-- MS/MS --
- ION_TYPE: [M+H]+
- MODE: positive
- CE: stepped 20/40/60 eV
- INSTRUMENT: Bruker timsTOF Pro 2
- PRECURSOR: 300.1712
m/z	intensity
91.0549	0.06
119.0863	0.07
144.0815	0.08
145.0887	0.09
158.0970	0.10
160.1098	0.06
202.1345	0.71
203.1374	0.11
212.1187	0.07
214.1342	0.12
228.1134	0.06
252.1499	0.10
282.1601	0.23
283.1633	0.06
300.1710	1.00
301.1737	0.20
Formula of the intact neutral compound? C17H21N3O2
What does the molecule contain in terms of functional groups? amide, benzene ring, pyrazole
Give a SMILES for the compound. Cc1cc(C)c(-c2cc(NC(=O)C3CCOC3)n[nH]2)cc1C
